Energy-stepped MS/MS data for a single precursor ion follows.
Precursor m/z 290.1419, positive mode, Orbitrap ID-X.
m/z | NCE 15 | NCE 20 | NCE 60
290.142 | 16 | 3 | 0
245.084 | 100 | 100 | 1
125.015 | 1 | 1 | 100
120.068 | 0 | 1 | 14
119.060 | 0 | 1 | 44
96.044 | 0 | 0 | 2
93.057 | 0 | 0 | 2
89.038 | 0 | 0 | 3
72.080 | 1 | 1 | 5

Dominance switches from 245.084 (C14H14ClN2+) to 125.015 (C7H6Cl+) across the collision energy range.
{"adduct": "[M+H]+", "fragments": "245.084 C14H14ClN2+; 125.015 C7H6Cl+; 120.068 C7H8N2+; 119.060 C7H7N2+", "formula": "C16H20ClN3", "class": "Benzenoids > Benzene and substituted derivatives > Benzylamines", "name": "Chloropyramine", "smiles": "CN(C)CCN(Cc1ccc(Cl)cc1)c1ccccn1"}
